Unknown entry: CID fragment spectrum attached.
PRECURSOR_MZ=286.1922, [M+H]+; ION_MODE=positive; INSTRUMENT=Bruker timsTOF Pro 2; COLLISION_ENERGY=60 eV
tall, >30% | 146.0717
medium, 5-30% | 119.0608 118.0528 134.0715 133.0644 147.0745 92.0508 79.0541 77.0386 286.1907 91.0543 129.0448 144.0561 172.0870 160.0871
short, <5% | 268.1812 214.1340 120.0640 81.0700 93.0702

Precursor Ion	C17H24N3O+
Formula	C17H23N3O
Smiles	OC1CCC2(CC1)CCN(c1nc3ccccc3[nH]1)CC2
